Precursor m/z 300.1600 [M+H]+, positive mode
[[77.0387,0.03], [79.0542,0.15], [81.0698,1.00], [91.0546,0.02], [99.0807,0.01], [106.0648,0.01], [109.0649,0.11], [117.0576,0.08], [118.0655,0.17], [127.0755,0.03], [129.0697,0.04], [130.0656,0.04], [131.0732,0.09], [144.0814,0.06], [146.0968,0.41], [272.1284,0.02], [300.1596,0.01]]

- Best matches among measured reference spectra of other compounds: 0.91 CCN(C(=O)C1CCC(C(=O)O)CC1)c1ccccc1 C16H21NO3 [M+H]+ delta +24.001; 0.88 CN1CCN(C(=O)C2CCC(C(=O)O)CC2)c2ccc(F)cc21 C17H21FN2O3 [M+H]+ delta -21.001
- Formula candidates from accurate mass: C11H27ClN3O2P (-0.7 ppm), C18H21NO3 (+1.9 ppm), C8H22FN7O2S (-4.2 ppm), C13H21F4NO2 (+6.3 ppm), C11H26NO6P (+9.9 ppm); 25 CHNOPSFCl formulas within 10 ppm
- Which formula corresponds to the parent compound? C18H21NO3
- Best-matching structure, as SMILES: C12(CC1)CN(C(=O)C1CCC(C(=O)O)CC1)c1ccccc12
- Instrument: Bruker timsTOF Pro 2
- CE: 40 eV
- CCS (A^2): 175.0
